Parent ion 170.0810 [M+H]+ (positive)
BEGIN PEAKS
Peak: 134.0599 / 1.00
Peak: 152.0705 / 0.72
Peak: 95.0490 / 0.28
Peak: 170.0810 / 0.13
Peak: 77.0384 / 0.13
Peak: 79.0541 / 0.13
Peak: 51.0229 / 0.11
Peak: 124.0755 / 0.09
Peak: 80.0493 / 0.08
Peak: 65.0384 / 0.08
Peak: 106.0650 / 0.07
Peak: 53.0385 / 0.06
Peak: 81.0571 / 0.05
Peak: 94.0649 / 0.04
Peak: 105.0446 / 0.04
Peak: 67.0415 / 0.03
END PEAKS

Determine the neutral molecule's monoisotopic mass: 169.0739. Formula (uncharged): C8H11NO3. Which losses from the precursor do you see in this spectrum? H2O (water) to 152.0705; H4O2 (two waters) to 134.0599. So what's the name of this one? pyridoxine. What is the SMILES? Cc1ncc(CO)c(CO)c1O. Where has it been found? Homo sapiens, Escherichia coli. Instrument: Orbitrap ID-X, MSn scans merged into one pseudo-MS2. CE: merged NCE 20/30/40/60.
